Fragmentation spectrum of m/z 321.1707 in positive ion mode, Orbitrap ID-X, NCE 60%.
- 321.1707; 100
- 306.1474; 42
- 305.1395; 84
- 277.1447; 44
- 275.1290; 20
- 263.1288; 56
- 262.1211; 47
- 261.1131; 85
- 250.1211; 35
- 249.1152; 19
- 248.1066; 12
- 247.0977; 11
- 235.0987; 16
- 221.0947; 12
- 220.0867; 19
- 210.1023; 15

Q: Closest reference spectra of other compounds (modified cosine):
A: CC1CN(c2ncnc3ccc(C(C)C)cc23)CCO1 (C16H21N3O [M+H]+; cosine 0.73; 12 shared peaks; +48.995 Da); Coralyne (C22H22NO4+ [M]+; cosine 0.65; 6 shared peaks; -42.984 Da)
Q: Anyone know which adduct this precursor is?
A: [M+H]+
Q: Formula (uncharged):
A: C19H20N4O
Q: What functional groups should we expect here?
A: nitrile, benzene ring, pyridine, morpholine, imidazole
Q: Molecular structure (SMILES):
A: CC(C)c1cc(N2CCOCC2)n2c(nc3ccccc32)c1C#N
